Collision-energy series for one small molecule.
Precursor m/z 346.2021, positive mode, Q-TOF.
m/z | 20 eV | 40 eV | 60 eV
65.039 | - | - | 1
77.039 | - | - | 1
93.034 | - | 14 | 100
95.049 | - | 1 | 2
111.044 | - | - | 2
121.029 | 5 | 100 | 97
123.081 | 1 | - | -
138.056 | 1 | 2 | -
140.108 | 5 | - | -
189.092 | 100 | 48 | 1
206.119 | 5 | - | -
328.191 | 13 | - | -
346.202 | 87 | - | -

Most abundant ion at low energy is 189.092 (C12H13O2+); at high energy it is 93.034 (C6H5O+).
Adduct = [M+H]+
Formula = C20H27NO4
Smiles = O=C(NC1CC(O)C12CCOCC2)c1cccc(OC2CCCC2)c1
Name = 3-(cyclopentyloxy)-N-[(1R,3R)-3-hydroxy-7-oxaspiro[3.5]nonan-1-yl]benzamide
